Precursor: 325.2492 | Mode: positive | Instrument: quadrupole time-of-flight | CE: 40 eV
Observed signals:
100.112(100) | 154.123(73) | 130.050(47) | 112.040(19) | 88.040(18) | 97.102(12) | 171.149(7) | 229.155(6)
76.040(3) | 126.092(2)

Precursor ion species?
[M+H]+
What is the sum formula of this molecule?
C18H32N2O3
SMILES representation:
CC1CCCC(OCC(=O)NCCC(=O)N2CCCCCC2)C1
What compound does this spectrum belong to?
N-[3-(azepan-1-yl)-3-oxopropyl]-2-[(3-methylcyclohexyl)oxy]acetamide
